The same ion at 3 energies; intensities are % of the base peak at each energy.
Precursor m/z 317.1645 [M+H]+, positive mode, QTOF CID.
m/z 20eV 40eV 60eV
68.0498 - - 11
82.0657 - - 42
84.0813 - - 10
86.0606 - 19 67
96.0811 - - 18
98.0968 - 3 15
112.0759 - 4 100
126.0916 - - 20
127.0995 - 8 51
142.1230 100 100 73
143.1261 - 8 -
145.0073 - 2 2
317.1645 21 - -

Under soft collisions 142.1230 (C8H16NO+) leads; under hard collisions 112.0759 (C6H10NO+) leads.
- Exercise: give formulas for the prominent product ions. 142.1230 C8H16NO+; 126.0916 C7H12NO+; 112.0759 C6H10NO+; 98.0968 C6H12N+; 96.0811 C6H10N+; 86.0606 C4H8NO+; 84.0813 C5H10N+; 82.0657 C5H8N+
- Which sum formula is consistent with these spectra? C13H24N4O3S
- Substance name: N,1-dimethyl-N-[2-methyl-1-(morpholin-4-yl)propan-2-yl]-1H-pyrazole-5-sulfonamide
- Translate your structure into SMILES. O1CCN(CC(C)(C)N(C)S(=O)(=O)c2ccnn2C)CC1
